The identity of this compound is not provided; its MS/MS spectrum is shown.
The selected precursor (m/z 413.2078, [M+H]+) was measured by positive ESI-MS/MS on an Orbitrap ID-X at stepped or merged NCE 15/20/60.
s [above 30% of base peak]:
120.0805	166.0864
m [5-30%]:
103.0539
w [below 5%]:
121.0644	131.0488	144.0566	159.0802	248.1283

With [M+H]+ as the ion type, we get M = 413.2078 - 1.0073 = 412.2005.
Neutral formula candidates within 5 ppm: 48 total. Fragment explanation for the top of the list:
C16H28N8O3S 0.0 ppm, 100%
C20H29FN2O6 -1.1 ppm, 100%
C23H28N2O5 +1.7 ppm, 100%
C18H29ClN6O3 +3.8 ppm, 100%
Coverage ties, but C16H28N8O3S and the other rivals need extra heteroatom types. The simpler C23H28N2O5 is right (+1.7 ppm; RDBE 11).
Assigned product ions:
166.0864 C9H12NO2+, loss of C14H17NO3
121.0644 C8H9O+, loss of C15H20N2O4
120.0805 C8H10N+, loss of C15H19NO5; phenylalanine immonium
103.0539 C8H7+, loss of C15H22N2O5
Everything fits COc1ccc(C2(CNC(=O)NC(Cc3ccccc3)C(=O)O)CCOCC2)cc1, a C23H28N2O5 molecule.
